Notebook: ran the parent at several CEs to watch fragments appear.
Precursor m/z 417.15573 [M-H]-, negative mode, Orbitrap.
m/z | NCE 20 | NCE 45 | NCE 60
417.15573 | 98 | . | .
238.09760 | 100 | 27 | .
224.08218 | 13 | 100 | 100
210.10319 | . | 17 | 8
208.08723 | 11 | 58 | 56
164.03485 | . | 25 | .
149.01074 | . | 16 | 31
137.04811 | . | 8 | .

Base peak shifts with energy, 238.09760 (C14H12N3O-) first, then 224.08218 (C13H10N3O-) at the top of the ramp.
- For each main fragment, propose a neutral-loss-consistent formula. 238.09760 C14H12N3O-; 224.08218 C13H10N3O-; 210.10319 C13H12N3-; 208.08723 C13H10N3-; 164.03485 C8H6NO3-
- Formula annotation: C23H22N4O4
- Best-matching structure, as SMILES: COc1ccc(OC)c(NC(=O)Cn2c(=O)n(-c3ccc(C)cc3)c3ncccc32)c1
- Name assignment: N-(2,5-DIMETHOXYPHENYL)-2-[3-(4-METHYLPHENYL)-2-OXO-1H,2H,3H-IMIDAZO[4,5-B]PYRIDIN-1-YL]ACETAMIDE
